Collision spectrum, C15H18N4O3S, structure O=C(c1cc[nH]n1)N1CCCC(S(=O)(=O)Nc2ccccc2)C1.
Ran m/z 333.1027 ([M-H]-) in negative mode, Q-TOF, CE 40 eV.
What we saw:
[
(91.043 : 9) [C6H5N-]
(92.051 : 100) [C6H6N-]
(110.036 : 4) [C4H4N3O-]
(155.005 : 6)
(156.012 : 5) [C6H6NO2S-]
(176.083 : 3) [C9H10N3O-]
(239.086 : 20) [C11H15N2O2S-]
]
